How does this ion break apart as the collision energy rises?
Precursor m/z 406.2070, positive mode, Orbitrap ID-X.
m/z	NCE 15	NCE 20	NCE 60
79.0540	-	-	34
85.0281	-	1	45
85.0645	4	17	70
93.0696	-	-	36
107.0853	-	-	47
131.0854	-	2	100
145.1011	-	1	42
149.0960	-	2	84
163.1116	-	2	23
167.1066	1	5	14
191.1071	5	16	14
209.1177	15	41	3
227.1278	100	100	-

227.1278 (C12H19O4+) dominates at low energy and 131.0854 (C10H11+) at high energy.
Ionization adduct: [M+NH4]+
So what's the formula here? C18H28O9
Connectivity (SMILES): O=C(O)CC1CCC(=O)C1CC=CCCOC1OC(CO)C(O)C(O)C1O
